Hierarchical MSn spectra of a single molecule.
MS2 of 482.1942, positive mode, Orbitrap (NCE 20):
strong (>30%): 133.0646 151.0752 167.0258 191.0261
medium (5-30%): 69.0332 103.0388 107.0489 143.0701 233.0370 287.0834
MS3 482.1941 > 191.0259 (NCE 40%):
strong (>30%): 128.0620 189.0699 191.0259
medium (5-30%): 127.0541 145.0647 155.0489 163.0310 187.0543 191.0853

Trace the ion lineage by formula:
C24H33ClNO7+ -(C13H25NO6)-> C11H8ClO+
ADDUCT: [M+NH4]+
FORMULA: C24H29ClO7
SMILES: C(COc1ccc(Cc2cc(C3OC(CO)C(O)C(O)C3O)ccc2Cl)cc1)OC1CC1
NAME: Bexagliflozin
